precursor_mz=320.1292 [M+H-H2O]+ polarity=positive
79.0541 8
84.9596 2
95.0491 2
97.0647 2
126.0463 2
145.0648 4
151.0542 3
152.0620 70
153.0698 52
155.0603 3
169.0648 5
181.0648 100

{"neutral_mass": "337.1314", "formula": "C20H19NO4", "smiles": "O=C(O)c1ccccc1-c1ccccc1C(=O)NC1CC2CCC1O2", "instrument": "Orbitrap ID-X, MSn scans merged into one pseudo-MS2", "collision_energy": "NCE 20/30/40/60 merged"}
